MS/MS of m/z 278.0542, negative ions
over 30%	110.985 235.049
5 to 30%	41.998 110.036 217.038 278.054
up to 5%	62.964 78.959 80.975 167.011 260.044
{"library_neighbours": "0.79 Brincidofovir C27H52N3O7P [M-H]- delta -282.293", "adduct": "[M-H]-", "formula": "C8H14N3O6P", "diagnostic_ions": "78.959 = metaphosphate; 41.998 = cyanate", "rdbe": "4", "smiles": "Nc1ccn(CC(CO)OCP(=O)(O)O)c(=O)n1", "name": "Cidofovir", "instrument": "Orbitrap ID-X", "collision_energy": "30% (normalized)"}
